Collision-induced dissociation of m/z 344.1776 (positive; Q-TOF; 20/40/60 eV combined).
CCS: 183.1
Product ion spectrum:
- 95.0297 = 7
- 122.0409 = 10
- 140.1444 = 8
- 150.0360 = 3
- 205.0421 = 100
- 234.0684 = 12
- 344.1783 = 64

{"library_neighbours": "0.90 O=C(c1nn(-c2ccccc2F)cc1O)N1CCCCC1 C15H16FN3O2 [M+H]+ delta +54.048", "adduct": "[M+H]+", "candidate_formulas": "C16H23F2N3O3 (-1.2 ppm), C19H22FN3O2 (+2.1 ppm), C12H30N3O4PS (+2.5 ppm), C11H26FN5O4S (+4.0 ppm), C16H26FN3O2S (-7.7 ppm); 46 CHNOPSFCl formulas within 10 ppm", "formula": "C19H22FN3O2", "rdbe": "10", "smiles": "CC1(C)CN(C(=O)c2nn(-c3cccc(F)c3)cc2O)C2CCCC21"}
